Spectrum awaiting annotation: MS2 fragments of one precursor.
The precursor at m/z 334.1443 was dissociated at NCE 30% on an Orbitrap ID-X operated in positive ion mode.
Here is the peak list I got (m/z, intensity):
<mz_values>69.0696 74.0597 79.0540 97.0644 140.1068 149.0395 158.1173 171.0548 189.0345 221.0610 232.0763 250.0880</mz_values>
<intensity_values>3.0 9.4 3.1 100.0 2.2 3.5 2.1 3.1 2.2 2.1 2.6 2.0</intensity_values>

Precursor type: [M+H]+. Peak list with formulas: 149.0395 C9H6FO+; 97.0644 C6H9O+; 79.0540 C6H7+; 74.0597 C3H8NO+. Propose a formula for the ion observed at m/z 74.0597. C3H8NO+. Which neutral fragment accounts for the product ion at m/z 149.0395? C9H15NO3. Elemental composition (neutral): C18H20FNO4. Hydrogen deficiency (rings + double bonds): 9. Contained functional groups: amide; benzene ring; morpholine; furan; aryl fluoride. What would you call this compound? 1-{1,8-dioxa-4-azaspiro[5.5]undecan-4-yl}-2-(6-fluoro-1-benzofuran-3-yl)ethan-1-one. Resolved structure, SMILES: O=C(Cc1coc2cc(F)ccc12)N1CCOC2(CCCOC2)C1.
